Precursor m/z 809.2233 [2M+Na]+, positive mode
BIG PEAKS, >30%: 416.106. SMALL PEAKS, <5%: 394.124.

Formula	C16H14F3N7O2
Precursor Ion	C32H28F6N14NaO4+
Instrument	Bruker timsTOF Pro 2
Collision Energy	20/40/60 eV combined
Ccs	258.9
